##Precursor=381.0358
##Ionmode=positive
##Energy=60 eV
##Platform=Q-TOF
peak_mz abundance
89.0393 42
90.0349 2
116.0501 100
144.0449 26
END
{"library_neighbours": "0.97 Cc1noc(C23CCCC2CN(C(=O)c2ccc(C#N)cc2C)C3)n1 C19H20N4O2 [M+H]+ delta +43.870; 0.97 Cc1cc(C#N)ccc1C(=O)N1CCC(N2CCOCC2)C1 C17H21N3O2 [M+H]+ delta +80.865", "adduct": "[M+H]+", "neutral_mass": "380.0273", "formula": "C18H13BrN4O", "name": "N-[1-(2-bromophenyl)-1H-pyrazol-4-yl]-4-cyano-2-methylbenzamide", "smiles": "c1(NC(=O)c2ccc(C#N)cc2C)cnn(-c2ccccc2Br)c1"}
